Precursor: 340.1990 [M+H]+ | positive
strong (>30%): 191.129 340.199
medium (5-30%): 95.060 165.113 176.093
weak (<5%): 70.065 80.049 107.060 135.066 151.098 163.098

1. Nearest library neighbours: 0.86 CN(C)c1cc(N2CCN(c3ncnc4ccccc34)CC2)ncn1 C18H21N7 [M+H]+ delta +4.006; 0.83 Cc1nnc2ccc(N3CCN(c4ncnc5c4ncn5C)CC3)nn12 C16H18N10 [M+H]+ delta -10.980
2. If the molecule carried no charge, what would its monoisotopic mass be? 339.1920
3. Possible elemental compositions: C12H26FN5O5 (-0.2 ppm), C16H21N9 (-0.8 ppm), C13H27F2N5OS (+3.8 ppm); 13 CHNOPSFCl formulas within 5 ppm
4. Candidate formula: C16H21N9
5. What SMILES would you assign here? Cc1nnc2ccc(N3CCN(c4cc(N(C)C)ncn4)CC3)nn12
6. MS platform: Orbitrap ID-X
7. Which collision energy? merged NCE 20/45/60
